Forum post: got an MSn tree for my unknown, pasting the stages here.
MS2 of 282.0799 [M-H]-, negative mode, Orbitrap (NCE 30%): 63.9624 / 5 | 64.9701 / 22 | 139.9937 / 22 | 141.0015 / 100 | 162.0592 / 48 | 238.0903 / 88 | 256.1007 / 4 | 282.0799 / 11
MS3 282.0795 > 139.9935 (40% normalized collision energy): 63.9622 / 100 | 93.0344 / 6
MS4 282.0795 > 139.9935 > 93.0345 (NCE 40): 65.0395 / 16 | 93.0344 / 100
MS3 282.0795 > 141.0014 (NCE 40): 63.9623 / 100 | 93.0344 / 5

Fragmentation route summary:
C13H16NO4S- -(C7H12NO2)-> C6H4O2S-
C13H16NO4S- -(C7H11NO2)-> C6H5O2S-
1. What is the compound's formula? C13H17NO4S
2. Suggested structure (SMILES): O=S(=O)(c1ccc(C(=O)O)cc1)N1CCCC(C)C1
